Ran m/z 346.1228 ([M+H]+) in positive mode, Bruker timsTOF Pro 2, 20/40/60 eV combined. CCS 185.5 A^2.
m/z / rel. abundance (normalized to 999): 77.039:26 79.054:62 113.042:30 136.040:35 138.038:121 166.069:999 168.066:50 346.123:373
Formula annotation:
C17H19N3O3S
Functional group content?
ester; amide; methoxy; pyridine; thiazole
Give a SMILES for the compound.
COC(=O)c1ccc(C(=O)NCCc2nc3c(s2)CCCC3)nc1
